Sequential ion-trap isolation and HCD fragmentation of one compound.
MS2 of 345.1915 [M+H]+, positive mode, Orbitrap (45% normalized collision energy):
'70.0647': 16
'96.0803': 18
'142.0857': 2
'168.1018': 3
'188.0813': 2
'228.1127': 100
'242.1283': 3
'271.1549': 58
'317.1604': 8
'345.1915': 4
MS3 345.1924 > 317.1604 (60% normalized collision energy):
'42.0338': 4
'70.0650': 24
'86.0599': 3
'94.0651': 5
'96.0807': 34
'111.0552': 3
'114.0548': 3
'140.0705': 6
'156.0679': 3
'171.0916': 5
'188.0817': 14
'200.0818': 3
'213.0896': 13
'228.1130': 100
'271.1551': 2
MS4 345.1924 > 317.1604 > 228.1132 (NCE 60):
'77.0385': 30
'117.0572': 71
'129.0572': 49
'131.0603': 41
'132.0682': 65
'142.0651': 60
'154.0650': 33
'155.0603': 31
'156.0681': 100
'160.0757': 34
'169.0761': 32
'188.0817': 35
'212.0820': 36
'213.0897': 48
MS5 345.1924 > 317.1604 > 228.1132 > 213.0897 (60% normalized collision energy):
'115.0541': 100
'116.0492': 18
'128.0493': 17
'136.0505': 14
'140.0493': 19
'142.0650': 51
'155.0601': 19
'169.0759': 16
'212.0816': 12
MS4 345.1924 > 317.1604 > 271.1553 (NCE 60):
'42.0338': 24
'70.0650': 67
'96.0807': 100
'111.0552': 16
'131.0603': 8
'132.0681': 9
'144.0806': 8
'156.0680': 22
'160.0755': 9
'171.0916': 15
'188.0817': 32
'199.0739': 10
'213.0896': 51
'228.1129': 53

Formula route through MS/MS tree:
C18H25N4O3+ -(C2H4)-> C16H21N4O3+ -(C3H7NO2)-> C13H14N3O+ -(CH3)-> C12H11N3O+
C18H25N4O3+ -(C2H4)-> C16H21N4O3+ -(CH2O2)-> C15H19N4O+
1. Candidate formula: C18H24N4O3
2. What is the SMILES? CCOC(=O)CN1CCC(c2nn(C)c(=O)n2-c2ccccc2)CC1
